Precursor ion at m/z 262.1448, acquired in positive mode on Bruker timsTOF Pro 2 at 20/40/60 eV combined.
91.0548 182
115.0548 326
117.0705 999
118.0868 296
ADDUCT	[M+H]+
CANDIDATE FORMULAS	C15H19NO3 (+3.9 ppm), C13H21F2NS (+4.8 ppm), C10H20ClN5O (+7.2 ppm); 11 CHNOPSFCl formulas within 10 ppm
FORMULA	C15H19NO3
DIAGNOSTIC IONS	91.0548 = benzyl/tropylium
GROUPS	ester; amide; methoxy; benzene ring
SMILES	C1CC(C(=O)N(C)C(C)C(=O)OC)c2ccccc21
NAME	methyl 2-[1-(2,3-dihydro-1H-inden-1-yl)-N-methylformamido]propanoate
